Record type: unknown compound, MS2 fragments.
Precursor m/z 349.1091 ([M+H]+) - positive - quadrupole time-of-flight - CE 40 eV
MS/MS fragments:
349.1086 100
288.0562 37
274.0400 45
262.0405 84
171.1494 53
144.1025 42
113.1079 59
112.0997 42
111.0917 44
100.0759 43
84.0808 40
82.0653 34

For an [M+H]+ ion, the uncharged species has mass 349.1091 - 1.0073 = 348.1018 Da.
We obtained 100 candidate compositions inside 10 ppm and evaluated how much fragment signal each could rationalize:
C8H22Cl2N8OS +1.1 ppm, 100%
C9H19F3N6OS2 +1.3 ppm, 100%
C15H22Cl2N2O3 +3.1 ppm, 100%
C14H22ClN2O4P +3.6 ppm, 100%
Parsimony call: C15H22Cl2N2O3 (+3.1 ppm, RDBE 5) beats C8H22Cl2N8OS, which covers the fragments equally but needs more heteroatom kinds.
The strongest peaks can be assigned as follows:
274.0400 C12H14Cl2NO2+, loss of C3H9NO
262.0405 C11H14Cl2NO2+, loss of C4H9NO
171.1494 C9H19N2O+, loss of C6H4Cl2O2
113.1079 C6H13N2+, loss of C9H10Cl2O3
111.0917 C6H11N2+, loss of C9H12Cl2O3
Fragment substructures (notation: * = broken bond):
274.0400 *CCN(C*)CC(O)COc1ccc(Cl)cc1Cl
Solution: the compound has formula C15H22Cl2N2O3 and SMILES CN1CCN(CC(O)COc2ccc(Cl)cc2Cl)CC1CO.
